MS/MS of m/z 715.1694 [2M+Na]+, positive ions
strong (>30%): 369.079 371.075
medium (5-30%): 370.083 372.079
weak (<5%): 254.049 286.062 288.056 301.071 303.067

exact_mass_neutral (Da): 346.0896
Elemental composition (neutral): C15H17ClF2N2O3
MS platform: Bruker timsTOF Pro 2
Energy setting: 60 eV
CCS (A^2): 247.9
